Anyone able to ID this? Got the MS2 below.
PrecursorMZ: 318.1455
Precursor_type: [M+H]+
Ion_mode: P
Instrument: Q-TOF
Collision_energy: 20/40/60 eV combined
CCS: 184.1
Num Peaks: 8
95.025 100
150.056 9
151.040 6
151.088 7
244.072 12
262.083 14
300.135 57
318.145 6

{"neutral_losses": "H2O (water) to 300.135, C4H8 (butene) to 262.083", "formula": "C16H19N3O4", "smiles": "n1(C(C)(C)C)cc(C(=O)Nc2ccc(C(=O)O)c(OC)c2)cn1"}
